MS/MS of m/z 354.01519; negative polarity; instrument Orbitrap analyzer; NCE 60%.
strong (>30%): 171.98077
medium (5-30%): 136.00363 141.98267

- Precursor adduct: [M+Cl]-
- Which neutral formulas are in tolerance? C12H14ClNO7 (-0.3 ppm), C11H14FN3O3S2 (-0.9 ppm), C13H13Cl2F2N3 (+1.0 ppm); 40 CHNOPSFCl formulas within 5 ppm
- Give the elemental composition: C12H14ClNO7
- Identify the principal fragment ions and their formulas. 171.98077 C6H3ClNO3-, 136.00363 C6H2NO3-
